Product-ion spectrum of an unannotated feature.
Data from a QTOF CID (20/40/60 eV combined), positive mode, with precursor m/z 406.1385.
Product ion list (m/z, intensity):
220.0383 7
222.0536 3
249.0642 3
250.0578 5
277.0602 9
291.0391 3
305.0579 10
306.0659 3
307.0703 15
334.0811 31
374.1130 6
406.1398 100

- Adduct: [M+H]+
- Mass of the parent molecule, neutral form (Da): 405.1300
- Determine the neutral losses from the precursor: CH4O (methanol) to 374.1130
- Which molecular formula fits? C20H18F3N3O3
- What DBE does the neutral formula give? 12
- Structure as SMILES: COCC1CN(C(=O)c2cc(-c3cccc(C(F)(F)F)c3)nc3onc(C)c23)C1
- Which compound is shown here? 3-(methoxymethyl)-1-{3-methyl-6-[3-(trifluoromethyl)phenyl]-[1,2]oxazolo[5,4-b]pyridine-4-carbonyl}azetidine
